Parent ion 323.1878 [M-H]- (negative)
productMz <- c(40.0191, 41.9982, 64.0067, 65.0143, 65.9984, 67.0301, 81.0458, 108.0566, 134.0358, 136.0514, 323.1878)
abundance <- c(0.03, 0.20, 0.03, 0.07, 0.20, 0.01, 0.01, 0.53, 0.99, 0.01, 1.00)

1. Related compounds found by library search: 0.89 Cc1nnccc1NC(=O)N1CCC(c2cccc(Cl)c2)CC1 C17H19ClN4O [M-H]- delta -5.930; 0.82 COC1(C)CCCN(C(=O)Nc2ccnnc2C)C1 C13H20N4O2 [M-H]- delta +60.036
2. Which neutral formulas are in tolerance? C19H24N4O (+0.2 ppm), C16H33FOS2 (-1.9 ppm), C11H28N6O3S (+2.2 ppm), C14H24F4N4 (+4.2 ppm), C12H21FN10 (+5.0 ppm); 13 CHNOPSFCl formulas within 5 ppm
3. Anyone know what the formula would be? C19H24N4O
4. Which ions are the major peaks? 134.0358 C6H4N3O-; 108.0566 C5H6N3-; 65.9984 C3NO-; 65.0143 C3HN2-; 41.9982 CNO-
5. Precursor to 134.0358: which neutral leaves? C13H19N
6. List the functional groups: urea, benzene ring, piperidine
7. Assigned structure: Cc1nnccc1NC(=O)N1CCC(CCc2ccccc2)CC1
8. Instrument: Orbitrap ID-X, MSn scans merged into one pseudo-MS2
9. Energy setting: NCE 20/40/45/60 merged
